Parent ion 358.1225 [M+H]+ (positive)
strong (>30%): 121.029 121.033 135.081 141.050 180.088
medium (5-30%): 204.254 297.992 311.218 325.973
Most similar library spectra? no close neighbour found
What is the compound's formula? C18H19N3O3S
Output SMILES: O=C(Nc1nc(C2CC2)cs1)C1CCCN1C(=O)c1ccccc1O
Which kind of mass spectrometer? Bruker timsTOF Pro 2
Collision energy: 60 eV
Collision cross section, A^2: 186.1
